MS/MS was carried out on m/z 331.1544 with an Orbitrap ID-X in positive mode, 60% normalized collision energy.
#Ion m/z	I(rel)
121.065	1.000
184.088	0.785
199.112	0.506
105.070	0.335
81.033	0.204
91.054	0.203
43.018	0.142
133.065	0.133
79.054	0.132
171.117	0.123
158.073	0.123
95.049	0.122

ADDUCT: [M+H]+
FORMULA: C19H22O5
FRAGMENTS: 199.112 C14H15O+, 184.088 C13H12O+, 121.065 C8H9O+
CLASS: Terpene lactones
NP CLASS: Terpenoids; Diterpenoids
SMILES: C12(O)CCC(C)C3(CC(c4ccoc4)OC3=O)C1CC(=O)C=C2C
NAME: 5'-(furan-3-yl)-4a-hydroxy-4,7-dimethylspiro[5,6,7,8a-tetrahydro-1H-naphthalene-8,3'-oxolane]-2,2'-dione
